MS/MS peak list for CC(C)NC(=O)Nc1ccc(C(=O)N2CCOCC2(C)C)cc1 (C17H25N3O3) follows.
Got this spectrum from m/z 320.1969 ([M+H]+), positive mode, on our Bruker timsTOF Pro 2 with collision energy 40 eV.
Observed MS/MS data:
TALL [> 30 %]: 120.045 [C7H6NO+]
MEDIUM [5–30 %]: 92.050 [C6H6N+] 146.024 [C8H4NO2+] 163.087 [C9H11N2O+] 189.066 [C10H9N2O2+]
SHORT [≤ 5 %]: 205.098 [C11H13N2O2+]
